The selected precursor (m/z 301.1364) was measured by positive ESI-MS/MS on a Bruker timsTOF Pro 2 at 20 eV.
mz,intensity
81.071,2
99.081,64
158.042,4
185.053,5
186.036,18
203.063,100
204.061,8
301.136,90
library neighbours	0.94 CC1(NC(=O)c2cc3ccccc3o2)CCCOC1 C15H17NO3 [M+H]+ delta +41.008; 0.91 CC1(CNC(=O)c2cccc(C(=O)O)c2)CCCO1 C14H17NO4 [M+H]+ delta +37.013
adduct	[M+H]+
formula	C14H18F2N2O3
precursor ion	C14H19F2N2O3+
fragments	203.063 C8H9F2N2O2+; 186.036 C8H6F2NO2+; 99.081 C6H11O+
name	6-(2,2-difluoroethoxy)-N-(3-methyloxan-3-yl)pyridine-2-carboxamide
smiles	CC1(NC(=O)c2cccc(OCC(F)F)n2)CCCOC1
